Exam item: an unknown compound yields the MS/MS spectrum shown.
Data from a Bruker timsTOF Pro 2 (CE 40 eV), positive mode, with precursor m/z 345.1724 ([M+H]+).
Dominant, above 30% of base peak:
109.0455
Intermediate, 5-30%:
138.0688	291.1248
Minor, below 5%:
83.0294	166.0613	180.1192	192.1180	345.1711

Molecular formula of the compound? C18H21FN4O2. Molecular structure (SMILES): O=C(C1CCc2n[nH]c(=O)n2C1)N(Cc1ccccc1F)CC1CC1.
